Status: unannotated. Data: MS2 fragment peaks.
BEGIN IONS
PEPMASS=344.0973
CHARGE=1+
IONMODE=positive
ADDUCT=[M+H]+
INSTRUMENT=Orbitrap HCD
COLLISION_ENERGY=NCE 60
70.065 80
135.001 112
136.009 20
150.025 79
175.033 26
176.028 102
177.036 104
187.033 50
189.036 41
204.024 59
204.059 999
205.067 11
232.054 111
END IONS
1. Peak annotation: 232.054 C11H10N3OS+, 204.059 C10H10N3S+, 176.028 C8H6N3S+, 135.001 C6H3N2S+, 70.065 C4H8N+
2. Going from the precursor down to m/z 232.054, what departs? C5H5FN2
3. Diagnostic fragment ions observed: 70.065 = pyrrolinium (proline/pyrrolidine immonium)
4. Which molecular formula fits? C16H14FN5OS
5. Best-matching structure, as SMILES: O=C(Nc1ccncc1F)C1CCCN1c1ncnc2sccc12
